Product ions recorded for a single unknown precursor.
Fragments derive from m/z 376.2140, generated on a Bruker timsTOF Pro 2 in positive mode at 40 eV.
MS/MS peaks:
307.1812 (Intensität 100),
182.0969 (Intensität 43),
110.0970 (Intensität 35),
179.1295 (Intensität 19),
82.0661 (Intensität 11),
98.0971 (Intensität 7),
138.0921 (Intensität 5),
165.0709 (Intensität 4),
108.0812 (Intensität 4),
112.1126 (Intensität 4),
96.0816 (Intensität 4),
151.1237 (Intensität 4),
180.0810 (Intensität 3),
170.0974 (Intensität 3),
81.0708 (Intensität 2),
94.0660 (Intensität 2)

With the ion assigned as [M+H]+, the free molecule has mass 376.2140 - 1.0073 = 375.2067.
Of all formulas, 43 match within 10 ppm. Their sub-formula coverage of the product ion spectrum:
C19H26FN5O2 -0.9 ppm, 95%
C22H25N5O +2.2 ppm, 95%
C14H29N7O3S +3.9 ppm, 93%
Coverage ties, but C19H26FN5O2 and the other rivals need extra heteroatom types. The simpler C22H25N5O is right (+2.2 ppm; RDBE 13).
Product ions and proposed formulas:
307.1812 C20H23N2O+, loss of C2H3N3
182.0969 C13H12N+, loss of C9H14N4O
179.1295 C9H15N4+, loss of C13H11NO
138.0921 C8H12NO+, loss of C14H14N4
110.0970 C7H12N+, loss of C15H14N4O
98.0971 C6H12N+, loss of C16H14N4O
82.0661 C5H8N+, loss of C17H18N4O
Fragment-to-structure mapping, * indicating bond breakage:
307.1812 *CC1CCN(CC(=O)Nc2ccccc2-c2ccccc2)CC1
179.1295 *CN1CCC(Cn2ccnn2)CC1
138.0921 *CC1CCN(CC(*)=O)CC1
110.0970 *CC1CCN(C*)CC1
Formula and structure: C22H25N5O; O=C(CN1CCC(Cn2ccnn2)CC1)Nc1ccccc1-c1ccccc1
